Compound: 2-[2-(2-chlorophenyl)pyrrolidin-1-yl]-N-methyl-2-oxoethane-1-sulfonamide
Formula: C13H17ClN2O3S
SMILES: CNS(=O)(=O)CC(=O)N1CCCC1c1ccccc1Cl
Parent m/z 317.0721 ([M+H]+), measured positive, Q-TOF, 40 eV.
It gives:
strong (>30%): 70.065 [C4H8N+] 125.015 [C7H6Cl+] 129.070 [C10H9+] 130.078 [C10H10+] 165.047 [C10H10Cl+]
medium (5-30%): 115.055 [C9H7+] 128.062 [C10H8+] 151.031 [C9H8Cl+] 171.103 180.058 [C10H11ClN+]
Collision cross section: 163.3
